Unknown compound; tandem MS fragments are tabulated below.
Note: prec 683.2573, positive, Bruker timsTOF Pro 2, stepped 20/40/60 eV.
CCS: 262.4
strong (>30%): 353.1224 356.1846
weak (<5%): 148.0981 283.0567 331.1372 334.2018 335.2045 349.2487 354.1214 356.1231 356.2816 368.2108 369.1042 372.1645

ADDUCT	[2M+Na]+
NEUTRAL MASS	330.1328
PRECURSOR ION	C32H36N8NaO8+
FRAGMENTS	353.1224 C16H18N4NaO4+
FORMULA	C16H18N4O4
RDBE	10
GROUPS	carboxylic acid, amide, pyridine
SMILES	c1(C(=O)O)ccc(C(=O)NC(c2nc(C3CC3)no2)C(C)C)nc1
